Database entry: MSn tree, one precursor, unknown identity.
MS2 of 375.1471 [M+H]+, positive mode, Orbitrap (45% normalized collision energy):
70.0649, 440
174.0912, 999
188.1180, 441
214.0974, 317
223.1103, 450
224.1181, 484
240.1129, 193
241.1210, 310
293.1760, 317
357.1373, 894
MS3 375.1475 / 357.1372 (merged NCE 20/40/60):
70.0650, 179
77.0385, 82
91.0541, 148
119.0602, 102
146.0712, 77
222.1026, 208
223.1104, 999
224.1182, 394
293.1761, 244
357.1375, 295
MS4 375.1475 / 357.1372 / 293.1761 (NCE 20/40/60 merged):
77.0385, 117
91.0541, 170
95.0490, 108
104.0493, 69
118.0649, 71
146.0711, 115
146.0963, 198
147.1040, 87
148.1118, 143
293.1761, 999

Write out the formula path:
C18H23N4O3S+, minus H2O gives C18H21N4O2S+
{"formula": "C18H22N4O3S", "smiles": "O=S(=O)(c1ccc(C(=O)Nc2n[nH]c(C3CC3)c2C)cc1)N1CCCC1"}
